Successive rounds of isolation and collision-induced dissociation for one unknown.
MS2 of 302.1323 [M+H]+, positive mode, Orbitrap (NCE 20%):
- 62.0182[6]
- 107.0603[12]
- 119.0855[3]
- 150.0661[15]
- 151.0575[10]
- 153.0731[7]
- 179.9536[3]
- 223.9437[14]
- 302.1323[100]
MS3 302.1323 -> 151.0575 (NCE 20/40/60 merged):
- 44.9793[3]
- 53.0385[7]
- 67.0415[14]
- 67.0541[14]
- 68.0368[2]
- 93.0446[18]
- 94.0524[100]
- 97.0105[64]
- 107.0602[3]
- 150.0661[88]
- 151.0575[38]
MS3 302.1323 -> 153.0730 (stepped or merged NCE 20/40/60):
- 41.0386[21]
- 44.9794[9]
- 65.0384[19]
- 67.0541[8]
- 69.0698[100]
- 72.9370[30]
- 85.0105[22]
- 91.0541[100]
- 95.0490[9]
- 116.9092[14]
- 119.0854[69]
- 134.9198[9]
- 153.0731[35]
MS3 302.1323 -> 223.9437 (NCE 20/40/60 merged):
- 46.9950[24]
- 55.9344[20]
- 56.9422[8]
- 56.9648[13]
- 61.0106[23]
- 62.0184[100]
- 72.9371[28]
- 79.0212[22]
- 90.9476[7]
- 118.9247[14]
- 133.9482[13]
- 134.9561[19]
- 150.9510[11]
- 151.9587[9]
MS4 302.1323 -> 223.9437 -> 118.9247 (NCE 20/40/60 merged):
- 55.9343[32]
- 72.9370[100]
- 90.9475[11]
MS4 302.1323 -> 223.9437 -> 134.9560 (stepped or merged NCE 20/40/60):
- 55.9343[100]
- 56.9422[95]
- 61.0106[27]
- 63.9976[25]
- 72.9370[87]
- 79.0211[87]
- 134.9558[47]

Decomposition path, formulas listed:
C16H20N3OS+ -(C7H9N3O)-> C9H11S+
C16H20N3OS+ -(C7H7N3O)-> C9H13S+
Q: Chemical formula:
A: C16H19N3OS
Q: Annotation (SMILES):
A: O=C(NCCc1cncnc1)C1(c2cccs2)CCCC1
